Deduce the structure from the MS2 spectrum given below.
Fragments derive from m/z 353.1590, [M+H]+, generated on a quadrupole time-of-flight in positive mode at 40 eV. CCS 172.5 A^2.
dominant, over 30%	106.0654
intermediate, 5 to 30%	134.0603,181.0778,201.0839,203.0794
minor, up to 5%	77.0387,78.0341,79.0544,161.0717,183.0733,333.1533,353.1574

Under [M+H]+, neutral M equals 353.1590 - 1.0073 = 352.1517 Da.
Of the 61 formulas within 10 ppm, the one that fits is C17H19F3N4O (+1.8 ppm, RDBE 9).
So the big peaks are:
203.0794 C9H10F3N2+, loss of C8H10N2O
183.0733 C9H9F2N2+, loss of C8H11FN2O
134.0603 C8H8NO+, loss of C9H12F3N3
106.0654 C7H8N+, loss of C10H12F3N3O
78.0341 C5H4N+, loss of C12H16F3N3O
Substructures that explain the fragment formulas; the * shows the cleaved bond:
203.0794 *CCCC(C*)c1ncc(C(F)(F)F)[nH]1
134.0603 *C(=O)c1ncccc1CC
106.0654 *c1ncccc1CC
78.0341 *c1cccnc1*
With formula C17H19F3N4O, the structure that explains the spectrum is CCc1cccnc1C(=O)N1CCCC(c2ncc(C(F)(F)F)[nH]2)C1.
